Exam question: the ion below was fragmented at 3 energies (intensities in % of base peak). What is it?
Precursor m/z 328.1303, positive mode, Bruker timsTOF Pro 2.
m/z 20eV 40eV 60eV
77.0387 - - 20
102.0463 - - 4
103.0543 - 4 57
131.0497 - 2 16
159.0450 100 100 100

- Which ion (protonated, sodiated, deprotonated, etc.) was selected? [M+H]+
- Main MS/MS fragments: 159.0450 C10H7O2+, 131.0497 C9H7O+, 103.0543 C8H7+, 77.0387 C6H5+
- Empirical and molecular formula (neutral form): C17H17N3O4
- Candidate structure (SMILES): c12ccccc1c(C(=O)N1CCOCC1c1noc(C)n1)c(C)o2
